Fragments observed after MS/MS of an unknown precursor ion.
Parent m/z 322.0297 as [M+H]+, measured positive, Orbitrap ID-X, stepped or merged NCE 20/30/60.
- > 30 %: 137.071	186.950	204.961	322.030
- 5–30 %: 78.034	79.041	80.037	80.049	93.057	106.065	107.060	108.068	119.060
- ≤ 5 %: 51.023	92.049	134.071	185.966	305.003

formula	C12H12BrN5O
name	4-bromo-1-methyl-N'-[1-(4-pyridinyl)ethylidene]-1H-pyrazole-3-carbohydrazide
smiles	CC(=NNC(=O)c1nn(C)cc1Br)c1ccncc1
